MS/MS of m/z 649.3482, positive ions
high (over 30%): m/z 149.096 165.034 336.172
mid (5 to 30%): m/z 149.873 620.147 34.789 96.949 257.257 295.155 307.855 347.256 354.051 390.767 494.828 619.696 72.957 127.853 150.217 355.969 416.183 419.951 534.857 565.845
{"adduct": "[2M+Na]+", "formula": "C18H23N3O2", "precursor_ion": "C36H46N6NaO4+", "fragments": "149.096 C10H13O+", "smiles": "n12ncc(C(=O)NC(C)c3ccccc3OCC)c1CCCC2", "name": "N-[1-(2-ethoxyphenyl)ethyl]-4H,5H,6H,7H-pyrazolo[1,5-a]pyridine-3-carboxamide", "instrument": "Bruker timsTOF Pro 2", "collision_energy": "60 eV", "ccs": "244.1"}
